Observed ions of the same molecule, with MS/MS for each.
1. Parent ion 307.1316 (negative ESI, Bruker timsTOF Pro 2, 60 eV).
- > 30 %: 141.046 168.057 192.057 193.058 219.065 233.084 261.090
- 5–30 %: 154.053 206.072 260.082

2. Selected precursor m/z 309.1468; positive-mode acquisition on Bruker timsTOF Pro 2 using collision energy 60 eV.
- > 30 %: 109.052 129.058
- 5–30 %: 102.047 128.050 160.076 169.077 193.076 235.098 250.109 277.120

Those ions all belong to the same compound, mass 308.1389 from 307.1316 as [M-H]-, 308.1395 from 309.1468 as [M+H]+.
Q: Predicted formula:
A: C16H16N6O
Q: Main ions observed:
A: from the [M-H]- precursor, 261.090 C14H9N6-, 141.046 C9H5N2-
Q: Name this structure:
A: 2-[5-({5-methyl-[1,2,4]triazolo[1,5-a]pyrimidin-7-yl}amino)-1H-indol-1-yl]ethan-1-ol
Q: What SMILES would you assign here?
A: Cc1cc(Nc2ccc3c(ccn3CCO)c2)n2ncnc2n1
